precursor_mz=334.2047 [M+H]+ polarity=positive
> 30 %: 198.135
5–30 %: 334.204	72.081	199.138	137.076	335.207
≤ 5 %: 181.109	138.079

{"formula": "C17H24FN5O", "fragments": "198.135 C8H16N5O+; 137.076 C9H10F+; 72.081 C4H10N+", "name": "3-{1-[2-(dimethylamino)ethyl]-1H-pyrazol-3-yl}-1-[2-(3-fluorophenyl)propan-2-yl]urea", "smiles": "CN(C)CCn1ccc(NC(=O)NC(C)(C)c2cccc(F)c2)n1", "instrument": "Bruker timsTOF Pro 2", "collision_energy": "20 eV", "ccs": "177.3"}
